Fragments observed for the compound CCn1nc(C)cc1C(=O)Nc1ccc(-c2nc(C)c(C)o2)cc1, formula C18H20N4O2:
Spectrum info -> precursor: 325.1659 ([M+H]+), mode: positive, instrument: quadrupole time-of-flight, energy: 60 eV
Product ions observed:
mz:83.060 int:7
mz:90.034 int:20
mz:109.040 int:100
mz:118.029 int:16
mz:119.061 int:11
mz:120.045 int:16
mz:137.071 int:6
mz:145.040 int:14
mz:146.024 int:56
mz:161.084 int:7
mz:189.103 int:14
mz:215.082 int:29
Ion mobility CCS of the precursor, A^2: 190.6
